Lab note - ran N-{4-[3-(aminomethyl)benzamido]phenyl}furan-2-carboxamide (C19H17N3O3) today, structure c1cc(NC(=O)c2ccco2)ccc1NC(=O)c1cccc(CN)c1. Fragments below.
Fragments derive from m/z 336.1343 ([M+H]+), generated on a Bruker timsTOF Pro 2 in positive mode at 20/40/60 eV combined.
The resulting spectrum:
319.108 : 100 "C19H15N2O3+"
95.013 : 34 "C5H3O2+"
90.047 : 22 "C7H6+"
208.076 : 17 "C14H10NO+"
185.060 : 15
336.135 : 13 "C19H18N3O3+"
223.087 : 11 "C14H11N2O+"
118.042 : 10
251.082 : 9 "C15H11N2O2+"
224.094 : 8 "C14H12N2O+"
89.039 : 8 "C7H5+"
128.062 : 8
301.097 : 8 "C19H13N2O2+"
129.070 : 7
180.081 : 5 "C13H10N+"
127.055 : 4
196.076 : 4 "C13H10NO+"
233.073 : 4 "C15H9N2O+"
205.077 : 3 "C14H9N2+"
190.066 : 3 "C14H8N+"
Ion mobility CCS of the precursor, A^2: 180.2
